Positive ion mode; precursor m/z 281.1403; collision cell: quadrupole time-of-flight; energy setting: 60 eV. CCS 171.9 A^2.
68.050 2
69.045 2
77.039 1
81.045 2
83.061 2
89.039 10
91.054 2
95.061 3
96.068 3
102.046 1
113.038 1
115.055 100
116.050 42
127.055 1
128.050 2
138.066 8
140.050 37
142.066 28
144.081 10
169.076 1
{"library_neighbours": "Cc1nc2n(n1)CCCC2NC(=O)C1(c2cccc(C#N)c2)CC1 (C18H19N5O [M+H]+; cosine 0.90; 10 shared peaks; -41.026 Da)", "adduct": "[M+H]+", "formula": "C16H16N4O", "fragments": "144.081 C10H10N+; 142.066 C10H8N+; 140.050 C10H6N+; 138.066 C6H8N3O+; 95.061 C5H7N2+", "name": "N-(1,5-dimethyl-1H-pyrazol-4-yl)-4-methylquinoline-2-carboxamide", "smiles": "Cc1cc(C(=O)Nc2cnn(C)c2C)nc2ccccc12"}
